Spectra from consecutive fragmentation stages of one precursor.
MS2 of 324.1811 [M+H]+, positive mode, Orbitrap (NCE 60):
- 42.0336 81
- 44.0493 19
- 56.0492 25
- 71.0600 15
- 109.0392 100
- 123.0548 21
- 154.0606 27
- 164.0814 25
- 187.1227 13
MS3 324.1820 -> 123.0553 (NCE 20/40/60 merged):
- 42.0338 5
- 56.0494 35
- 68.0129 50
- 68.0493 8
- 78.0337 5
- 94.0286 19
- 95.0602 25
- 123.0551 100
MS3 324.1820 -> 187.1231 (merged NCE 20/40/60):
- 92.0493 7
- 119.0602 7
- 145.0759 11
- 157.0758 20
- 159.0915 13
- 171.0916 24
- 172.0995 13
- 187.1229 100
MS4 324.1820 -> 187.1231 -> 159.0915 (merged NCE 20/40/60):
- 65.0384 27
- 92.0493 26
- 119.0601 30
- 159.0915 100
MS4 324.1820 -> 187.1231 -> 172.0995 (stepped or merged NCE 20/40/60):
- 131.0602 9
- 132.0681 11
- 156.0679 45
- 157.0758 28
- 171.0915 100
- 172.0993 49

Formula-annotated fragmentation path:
C18H22N5O+ -(C12H15N3)-> C6H7N2O+
C18H22N5O+ -(C6H7N3O)-> C12H15N2+ -(C2H4)-> C10H11N2+
C18H22N5O+ -(C6H7N3O)-> C12H15N2+ -(CH3)-> C11H12N2+
formula: C18H21N5O
smiles: CC(C)c1nc2ccccc2n1C1CN(c2cc(=O)n(C)cn2)C1
